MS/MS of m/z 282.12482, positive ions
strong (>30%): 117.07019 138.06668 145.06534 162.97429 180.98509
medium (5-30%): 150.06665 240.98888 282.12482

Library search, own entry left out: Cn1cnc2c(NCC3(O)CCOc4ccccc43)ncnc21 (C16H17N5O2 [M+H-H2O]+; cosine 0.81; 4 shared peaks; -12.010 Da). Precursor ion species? [M+H-H2O]+. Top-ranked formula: C16H17N3O3. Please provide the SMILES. c1c(C)ncnc1C(=O)NCC(Cc1ccccc1)C(=O)O. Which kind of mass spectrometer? Orbitrap ID-X. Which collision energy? NCE 15.
